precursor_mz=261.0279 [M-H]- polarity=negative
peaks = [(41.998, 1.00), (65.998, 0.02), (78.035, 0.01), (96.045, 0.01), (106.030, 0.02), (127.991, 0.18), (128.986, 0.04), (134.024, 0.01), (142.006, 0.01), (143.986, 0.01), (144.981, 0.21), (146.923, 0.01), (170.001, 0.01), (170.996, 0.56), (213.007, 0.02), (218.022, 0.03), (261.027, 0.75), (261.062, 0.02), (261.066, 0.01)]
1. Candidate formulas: C6H13F2N2O3PS (-0.3 ppm), C7H13ClF2N2O2S (-1.0 ppm), C9H11ClN2O5 (-1.8 ppm), C8H3FN8O2 (-4.3 ppm), C9H14Cl2F2O2 (+4.9 ppm); 19 CHNOPSFCl formulas within 5 ppm
2. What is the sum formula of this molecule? C9H11ClN2O5
3. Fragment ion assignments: 218.022 C8H9ClNO4-, 170.996 C6H4ClN2O2-, 144.981 C4H2ClN2O2-, 128.986 C4H2ClN2O-, 41.998 CNO-
4. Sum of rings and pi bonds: 5
5. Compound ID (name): 5-Chloro-2'-deoxyuridine
6. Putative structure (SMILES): O=c1[nH]c(=O)n(C2CC(O)C(CO)O2)cc1Cl
7. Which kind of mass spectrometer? Orbitrap ID-X, MSn scans merged into one pseudo-MS2
8. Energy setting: NCE 20/30/40/60 merged
